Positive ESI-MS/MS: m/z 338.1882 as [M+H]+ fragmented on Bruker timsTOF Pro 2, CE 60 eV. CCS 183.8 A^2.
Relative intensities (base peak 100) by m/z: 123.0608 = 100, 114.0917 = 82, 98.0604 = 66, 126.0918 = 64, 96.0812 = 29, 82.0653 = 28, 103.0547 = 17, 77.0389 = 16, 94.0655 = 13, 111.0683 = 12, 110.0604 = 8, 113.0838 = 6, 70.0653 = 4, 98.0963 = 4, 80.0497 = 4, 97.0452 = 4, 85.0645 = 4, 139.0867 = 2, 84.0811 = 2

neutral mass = 337.1802
precursor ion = C17H25FN3O3+
fragments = 126.0918 C7H12NO+, 123.0608 C8H8F+, 114.0917 C6H12NO+, 103.0547 C8H7+, 98.0604 C5H8NO+, 96.0812 C6H10N+, 82.0653 C5H8N+, 77.0389 C6H5+
diagnostic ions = 77.0389 = phenyl
formula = C17H24FN3O3
rdbe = 7
groups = amide, methoxy, tertiary amine, benzene ring, pyrrolidine, aryl fluoride
smiles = COCC1(C(N)=O)CCCN1CC(=O)NCc1ccc(C)c(F)c1
